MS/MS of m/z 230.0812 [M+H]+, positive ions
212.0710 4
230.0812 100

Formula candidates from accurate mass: C13H11NO3 (+0.1 ppm), C8H14F3NOS (-3.9 ppm), C7H17Cl2N3O (-4.1 ppm); 10 CHNOPSFCl formulas within 5 ppm. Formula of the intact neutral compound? C13H11NO3. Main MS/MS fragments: 212.0710 C13H10NO2+. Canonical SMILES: Cc1[nH]c(=O)c(C(=O)O)cc1-c1ccccc1. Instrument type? Orbitrap ID-X. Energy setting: NCE 20.
